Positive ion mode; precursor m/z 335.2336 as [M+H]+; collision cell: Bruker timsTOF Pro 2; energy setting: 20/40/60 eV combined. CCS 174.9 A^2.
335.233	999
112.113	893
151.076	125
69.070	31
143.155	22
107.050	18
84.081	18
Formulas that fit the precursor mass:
C19H30N2O3 (+2.0 ppm), C18H35ClO3 (-3.4 ppm), C14H31ClN6O (+4.6 ppm), C19H33ClF2 (+7.3 ppm); 16 CHNOPSFCl formulas within 10 ppm
Composition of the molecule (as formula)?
C19H30N2O3
Resolved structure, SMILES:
COc1ccc(CCC(=O)N(C)C2CCN(C)C(C)C2)cc1OC
